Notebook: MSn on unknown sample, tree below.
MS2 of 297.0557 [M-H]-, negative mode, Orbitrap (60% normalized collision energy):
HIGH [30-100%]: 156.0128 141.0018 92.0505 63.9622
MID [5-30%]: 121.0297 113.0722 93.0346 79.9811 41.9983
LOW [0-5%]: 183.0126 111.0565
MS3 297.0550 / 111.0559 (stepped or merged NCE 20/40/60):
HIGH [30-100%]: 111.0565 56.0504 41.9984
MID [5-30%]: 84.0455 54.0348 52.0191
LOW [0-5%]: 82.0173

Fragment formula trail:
C12H13N2O5S-, minus C7H6O4S gives C5H7N2O-
FORMULA: C12H14N2O5S
NAME: 4-{[(cyclopropylcarbamoyl)methyl]sulfamoyl}benzoic acid
SMILES: O=C(O)c1ccc(S(=O)(=O)NCC(=O)NC2CC2)cc1
